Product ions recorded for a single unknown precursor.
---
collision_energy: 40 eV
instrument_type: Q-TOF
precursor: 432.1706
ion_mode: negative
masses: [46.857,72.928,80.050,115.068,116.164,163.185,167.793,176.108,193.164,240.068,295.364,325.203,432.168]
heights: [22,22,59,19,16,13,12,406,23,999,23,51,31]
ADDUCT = [M-H]-
FORMULA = C20H27N5O4S
SMILES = CCN(CC)C(=O)c1ccc(S(=O)(=O)N2CCCC(c3cc(C(N)=O)[nH]n3)C2)cc1
